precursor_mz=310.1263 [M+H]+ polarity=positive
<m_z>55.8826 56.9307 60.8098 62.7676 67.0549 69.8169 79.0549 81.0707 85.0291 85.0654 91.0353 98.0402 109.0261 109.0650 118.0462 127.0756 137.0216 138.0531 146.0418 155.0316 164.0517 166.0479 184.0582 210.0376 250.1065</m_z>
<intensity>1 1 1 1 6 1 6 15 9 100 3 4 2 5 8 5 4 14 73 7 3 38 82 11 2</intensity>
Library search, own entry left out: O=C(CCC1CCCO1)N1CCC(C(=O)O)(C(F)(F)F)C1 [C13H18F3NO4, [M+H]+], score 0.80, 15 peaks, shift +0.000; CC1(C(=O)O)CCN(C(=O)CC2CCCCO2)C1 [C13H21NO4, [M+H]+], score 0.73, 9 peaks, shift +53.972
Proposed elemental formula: C13H18F3NO4
Predicted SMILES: O=C(CC1CCCCO1)N1CCC(C(=O)O)(C(F)(F)F)C1
Compound: 1-[2-(oxan-2-yl)acetyl]-3-(trifluoromethyl)pyrrolidine-3-carboxylic acid
Instrument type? Bruker timsTOF Pro 2
Which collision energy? 40 eV
Collision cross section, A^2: 227.6
